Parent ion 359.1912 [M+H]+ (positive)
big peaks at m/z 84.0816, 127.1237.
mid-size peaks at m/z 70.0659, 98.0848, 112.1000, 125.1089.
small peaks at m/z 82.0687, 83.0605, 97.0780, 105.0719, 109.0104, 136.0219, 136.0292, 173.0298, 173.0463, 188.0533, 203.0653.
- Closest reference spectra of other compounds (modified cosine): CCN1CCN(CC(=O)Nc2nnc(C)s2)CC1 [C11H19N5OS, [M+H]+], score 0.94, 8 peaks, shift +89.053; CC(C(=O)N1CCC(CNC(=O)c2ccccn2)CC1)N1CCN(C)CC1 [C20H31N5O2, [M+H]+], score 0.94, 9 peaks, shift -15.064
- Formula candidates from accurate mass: C19H26N4OS (+3.3 ppm), C15H31FO6S (+3.9 ppm), C18H30O5S (+7.1 ppm), C13H31N2O7P (-8.3 ppm), C12H31N4O4PS (+9.9 ppm); 56 CHNOPSFCl formulas within 10 ppm
- MolecularFormula: C19H26N4OS
- What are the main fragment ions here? 127.1237 C7H15N2+, 112.1000 C6H12N2+, 84.0816 C5H10N+
- Substance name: 1-[2-(1,3-benzothiazol-2-yl)pyrrolidin-1-yl]-2-(4-methylpiperazin-1-yl)propan-1-one
- Structural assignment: C1CCC(c2nc3ccccc3s2)N1C(=O)C(C)N1CCN(C)CC1
- Instrument: Bruker timsTOF Pro 2
- Collision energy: 60 eV
- Collision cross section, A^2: 181.8
